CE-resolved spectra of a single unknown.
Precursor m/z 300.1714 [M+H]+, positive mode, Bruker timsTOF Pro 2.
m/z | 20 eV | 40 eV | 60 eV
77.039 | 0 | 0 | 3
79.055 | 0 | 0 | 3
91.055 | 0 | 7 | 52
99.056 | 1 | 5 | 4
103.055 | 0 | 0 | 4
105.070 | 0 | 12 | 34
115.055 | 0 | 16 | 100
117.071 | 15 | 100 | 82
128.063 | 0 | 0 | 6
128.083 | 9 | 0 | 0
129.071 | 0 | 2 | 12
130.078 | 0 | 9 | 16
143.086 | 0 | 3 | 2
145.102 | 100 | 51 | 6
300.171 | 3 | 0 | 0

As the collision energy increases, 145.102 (C11H13+) gives way to 115.055 (C9H7+) as the dominant ion.
Interpreted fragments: 145.102 C11H13+, 130.078 C10H10+, 129.071 C10H9+, 117.071 C9H9+, 115.055 C9H7+, 105.070 C8H9+, 91.055 C7H7+
Provide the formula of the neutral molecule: C17H21N3O2
Library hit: N-[(5-ethyl-1,3,4-oxadiazol-2-yl)methyl]-1-(2-methylphenyl)cyclobutane-1-carboxamide
Suggested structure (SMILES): CCc1nnc(CNC(=O)C2(c3ccccc3C)CCC2)o1
